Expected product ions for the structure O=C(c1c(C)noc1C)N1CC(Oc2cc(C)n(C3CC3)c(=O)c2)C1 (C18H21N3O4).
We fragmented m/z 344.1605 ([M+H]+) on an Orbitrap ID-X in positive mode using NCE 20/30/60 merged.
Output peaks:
strong (>30%): 82.028 [C4H4NO+] 124.039 [C6H6NO2+] 179.081 [C9H11N2O2+] 344.160 [C18H22N3O4+]
medium (5-30%): 43.018 [C2H3O+] 81.044 [C4H5N2+] 137.071 [C7H9N2O+] 166.086 [C9H12NO2+] 178.086 [C10H12NO2+] 204.102 [C12H14NO2+] 289.118
weak (<5%): 107.060 [C6H7N2+]
